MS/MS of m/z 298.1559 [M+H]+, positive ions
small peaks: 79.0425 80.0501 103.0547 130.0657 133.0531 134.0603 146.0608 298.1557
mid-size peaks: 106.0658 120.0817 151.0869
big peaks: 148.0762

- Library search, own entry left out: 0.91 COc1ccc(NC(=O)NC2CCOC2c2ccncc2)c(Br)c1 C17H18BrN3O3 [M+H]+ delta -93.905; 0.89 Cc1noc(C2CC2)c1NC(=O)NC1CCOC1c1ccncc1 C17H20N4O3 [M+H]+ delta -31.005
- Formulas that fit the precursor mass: C10H19N9S (+0.7 ppm), C17H19N3O2 (+3.0 ppm), C9H24ClN7S (-5.4 ppm), C13H25ClFNO3 (-7.0 ppm); 22 CHNOPSFCl formulas within 10 ppm
- Molecular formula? C17H19N3O2
- Canonical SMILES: Cc1cnc(C(=O)NC2CCOC2c2ccncc2)c(C)c1
- Which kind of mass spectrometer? Bruker timsTOF Pro 2
- Energy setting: 20/40/60 eV combined
- Collision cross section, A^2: 177.8
